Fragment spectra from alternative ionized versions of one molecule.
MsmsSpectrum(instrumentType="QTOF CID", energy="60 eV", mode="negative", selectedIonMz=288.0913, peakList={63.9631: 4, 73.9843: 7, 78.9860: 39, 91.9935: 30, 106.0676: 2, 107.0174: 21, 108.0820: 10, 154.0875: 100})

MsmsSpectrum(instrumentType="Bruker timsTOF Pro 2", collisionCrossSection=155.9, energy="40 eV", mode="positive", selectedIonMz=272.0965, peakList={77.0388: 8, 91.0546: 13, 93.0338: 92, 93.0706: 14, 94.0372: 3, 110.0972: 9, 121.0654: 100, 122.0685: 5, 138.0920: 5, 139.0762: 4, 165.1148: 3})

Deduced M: 289.0986 from 288.0913 as [M-H]-; 289.0998 from 272.0965 as [M+H-H2O]+.
- Assigned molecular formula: C12H19NO5S
- Main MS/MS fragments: from the [M+H-H2O]+ precursor, 121.0654 C8H9O+, 110.0972 C7H12N+, 93.0706 C7H9+, 93.0338 C6H5O+, 91.0546 C7H7+
- Propose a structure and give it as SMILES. CC(C(=O)NC1C2CCC(C2)C1C(=O)O)S(C)(=O)=O
